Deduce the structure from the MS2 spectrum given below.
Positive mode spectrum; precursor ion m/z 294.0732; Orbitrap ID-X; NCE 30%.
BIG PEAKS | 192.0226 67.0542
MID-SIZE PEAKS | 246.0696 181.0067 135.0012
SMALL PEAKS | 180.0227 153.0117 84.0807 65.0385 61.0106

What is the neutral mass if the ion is [M+H]+? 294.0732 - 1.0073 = 293.0659 Da.
The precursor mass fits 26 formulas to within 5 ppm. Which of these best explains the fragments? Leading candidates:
C7H14F3N3O4S +0.7 ppm, 94%
C13H15N3OS2 +0.9 ppm, 95%
C12H17ClFNO2S +2.3 ppm, 95%
C11H17FNO3PS +2.9 ppm, 95%
C10H8FN7O3 -4.6 ppm, 82%
Candidate C13H15N3OS2 preferred (+0.9 ppm, RDBE 8); candidates such as C12H17ClFNO2S achieve the same coverage only with more heteroatom kinds.
Going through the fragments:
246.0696 C12H12N3OS+, loss of methanethiol (CH4S)
192.0226 C8H6N3OS+, loss of C5H10S
135.0012 C6H3N2S+, loss of C7H13NOS
67.0542 C5H7+, loss of C8H9N3OS2
Substructures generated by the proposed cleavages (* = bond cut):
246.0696 *CC1CCCN1C(=O)c1ncnc2sccc12
192.0226 *CN(*)C(=O)c1ncnc2sccc12
135.0012 *c1ncnc2sccc12
The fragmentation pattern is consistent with CSCC1CCCN1C(=O)c1ncnc2sccc12, formula C13H15N3OS2.
